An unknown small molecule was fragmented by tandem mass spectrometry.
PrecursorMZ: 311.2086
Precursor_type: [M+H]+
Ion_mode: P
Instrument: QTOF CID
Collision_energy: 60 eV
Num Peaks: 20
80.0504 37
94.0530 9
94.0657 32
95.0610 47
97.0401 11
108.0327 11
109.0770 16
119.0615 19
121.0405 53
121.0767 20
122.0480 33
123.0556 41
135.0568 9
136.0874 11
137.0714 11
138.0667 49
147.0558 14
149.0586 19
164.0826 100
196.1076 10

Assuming [M+H]+, subtracting the adduct gives 311.2086 - 1.0073 = 310.2013 Da for the neutral.
13 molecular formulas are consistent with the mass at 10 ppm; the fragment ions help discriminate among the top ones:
C15H26N4O3 +2.7 ppm, 97%
C13H23FN8 -5.3 ppm, 77%
C15H26F4N2 -6.1 ppm, 33%
C10H24F2N8O -9.0 ppm, 13%
The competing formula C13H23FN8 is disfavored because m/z 121.0405, explained by C15H26N4O3 as C6H5N2O+, is not a subformula ion of it.
The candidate C15H26N4O3 wins on explained fragment intensity; error +2.7 ppm, RDBE 5.
MS2 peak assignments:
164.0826 C8H10N3O+, loss of C7H17NO2
138.0667 C6H8N3O+, loss of C9H19NO2
123.0556 C6H7N2O+, loss of C9H20N2O2
122.0480 C6H6N2O+, loss of C9H21N2O2
121.0767 C7H9N2+, loss of C8H18N2O3
121.0405 C6H5N2O+, loss of C9H22N2O2
95.0610 C5H7N2+, loss of C10H20N2O3
94.0657 C6H8N+, loss of C9H19N3O3
80.0504 C5H6N+, loss of C10H21N3O3
Portions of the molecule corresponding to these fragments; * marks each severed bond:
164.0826 *CCn1nc(C)c(NC(*)=O)c1C
138.0667 *C(=O)Nc1c(C)nn(*)c1C
121.0767 *CCn1nc(C)c(*)c1C
95.0610 *c1c(C)nn(*)c1C
What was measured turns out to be c1(C)nn(CCOC)c(C)c1NC(=O)N1CCCOC(C)C1, i.e. C15H26N4O3.
